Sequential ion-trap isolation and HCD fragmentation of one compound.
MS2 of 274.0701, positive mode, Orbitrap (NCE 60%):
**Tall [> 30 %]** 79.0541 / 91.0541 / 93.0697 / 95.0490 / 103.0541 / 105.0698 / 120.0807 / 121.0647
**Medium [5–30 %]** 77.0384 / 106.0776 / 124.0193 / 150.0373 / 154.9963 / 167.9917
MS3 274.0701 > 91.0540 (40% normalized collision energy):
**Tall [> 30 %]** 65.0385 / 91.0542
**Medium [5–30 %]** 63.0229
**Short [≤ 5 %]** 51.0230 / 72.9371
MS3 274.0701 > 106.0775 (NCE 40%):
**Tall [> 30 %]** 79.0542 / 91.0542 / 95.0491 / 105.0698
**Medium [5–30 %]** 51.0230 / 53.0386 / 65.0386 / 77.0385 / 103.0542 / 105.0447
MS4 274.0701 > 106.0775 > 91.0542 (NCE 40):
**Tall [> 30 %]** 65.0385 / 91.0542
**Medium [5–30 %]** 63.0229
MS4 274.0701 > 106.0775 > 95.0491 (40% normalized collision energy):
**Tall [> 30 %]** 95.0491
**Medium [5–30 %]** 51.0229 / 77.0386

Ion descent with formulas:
C15H13FNOS+ -(C8H6FNOS)-> C7H7+
C15H13FNOS+ -(C7H3FNOS)-> C8H10+ -(CH3)-> C7H7+
{"adduct": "[M+H]+", "formula": "C15H12FNOS", "class": "Benzothiazoles", "smiles": "c12cc(F)ccc1c(=O)n(-c1cc(C)ccc1C)s2"}
